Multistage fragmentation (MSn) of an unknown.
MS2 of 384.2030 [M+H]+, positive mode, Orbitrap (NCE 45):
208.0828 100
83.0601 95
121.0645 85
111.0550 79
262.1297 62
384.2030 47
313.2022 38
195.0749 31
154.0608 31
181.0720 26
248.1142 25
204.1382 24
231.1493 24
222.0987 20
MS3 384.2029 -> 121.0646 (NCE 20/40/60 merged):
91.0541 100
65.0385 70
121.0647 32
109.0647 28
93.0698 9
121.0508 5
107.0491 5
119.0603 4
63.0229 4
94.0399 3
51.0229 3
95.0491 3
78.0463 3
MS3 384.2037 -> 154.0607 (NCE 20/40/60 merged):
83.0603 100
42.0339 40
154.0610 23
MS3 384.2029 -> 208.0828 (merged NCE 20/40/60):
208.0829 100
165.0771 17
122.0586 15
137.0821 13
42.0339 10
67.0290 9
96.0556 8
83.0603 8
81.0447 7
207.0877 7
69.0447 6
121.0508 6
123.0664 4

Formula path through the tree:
C20H26N5O3+ -(C12H17N5O2)-> C8H9O+
C20H26N5O3+ -(C12H16O)-> C8H10N5O2+
- MolecularFormula: C20H25N5O3
- Report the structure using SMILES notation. COc1ccccc1CC1CCN(c2nc3c(c(=O)[nH]c(=O)n3C)n2C)CC1
- Structure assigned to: 8-{4-[(2-methoxyphenyl)methyl]piperidin-1-yl}-3,7-dimethyl-2,3,6,7-tetrahydro-1H-purine-2,6-dione
